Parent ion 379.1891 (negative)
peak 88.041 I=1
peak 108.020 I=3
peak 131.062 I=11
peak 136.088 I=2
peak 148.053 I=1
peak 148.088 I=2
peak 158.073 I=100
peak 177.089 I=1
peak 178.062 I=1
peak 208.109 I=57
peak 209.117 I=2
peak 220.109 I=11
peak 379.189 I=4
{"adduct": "[M-H]-", "formula": "C20H24N6O2", "smiles": "COCC(=O)Nc1c[nH]nc1C1CCCN(c2ncnc3ccc(C)cc23)C1", "instrument": "Bruker timsTOF Pro 2", "collision_energy": "40 eV", "ccs": "191.7"}
